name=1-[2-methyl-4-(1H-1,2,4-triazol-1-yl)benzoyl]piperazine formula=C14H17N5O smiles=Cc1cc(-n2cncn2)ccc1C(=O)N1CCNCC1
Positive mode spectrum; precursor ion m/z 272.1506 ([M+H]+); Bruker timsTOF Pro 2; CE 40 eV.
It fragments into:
strong (>30%): 104.0503 132.0452 159.0555 186.0667
medium (5-30%): 77.0395 131.0617 158.0722 272.1512
weak (<5%): 78.0347
CCS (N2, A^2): 166.4
